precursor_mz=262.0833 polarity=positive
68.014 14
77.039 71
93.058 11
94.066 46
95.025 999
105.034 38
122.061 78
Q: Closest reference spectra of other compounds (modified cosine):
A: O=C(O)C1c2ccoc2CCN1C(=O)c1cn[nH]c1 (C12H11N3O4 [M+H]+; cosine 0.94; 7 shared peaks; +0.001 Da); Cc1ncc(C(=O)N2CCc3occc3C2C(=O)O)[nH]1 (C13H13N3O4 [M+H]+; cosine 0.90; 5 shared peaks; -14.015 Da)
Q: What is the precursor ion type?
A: [M+H]+
Q: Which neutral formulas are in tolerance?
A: C8H18F2NO2PS (-1.4 ppm), C12H17ClFNS (+2.3 ppm), C12H11N3O4 (+4.1 ppm), C8H17ClFNO5 (-7.3 ppm), C9H15N3O4S (-8.8 ppm); 27 CHNOPSFCl formulas within 10 ppm
Q: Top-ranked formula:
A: C12H11N3O4
Q: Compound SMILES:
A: O=C(O)C1c2ccoc2CCN1C(=O)c1cnc[nH]1
Q: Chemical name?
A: 5-(1H-imidazole-5-carbonyl)-4H,5H,6H,7H-furo[3,2-c]pyridine-4-carboxylic acid
Q: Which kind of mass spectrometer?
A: Bruker timsTOF Pro 2
Q: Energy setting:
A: 60 eV
